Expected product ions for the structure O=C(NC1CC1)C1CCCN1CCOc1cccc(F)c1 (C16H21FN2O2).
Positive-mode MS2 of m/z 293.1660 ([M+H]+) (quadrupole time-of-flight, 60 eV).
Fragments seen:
68.050 = 7 C4H6N+; 75.023 = 5 C6H3+; 82.066 = 23 C5H8N+; 91.055 = 17 C7H7+; 95.030 = 24 C6H4F+; 96.081 = 100 C6H10N+; 101.039 = 8 C8H5+; 109.045 = 46 C7H6F+
111.061 = 11 C7H8F+; 119.050 = 4 C8H7O+; 139.056 = 12 C8H8FO+; 208.114 = 5 C12H15FNO+
Collision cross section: 168.7
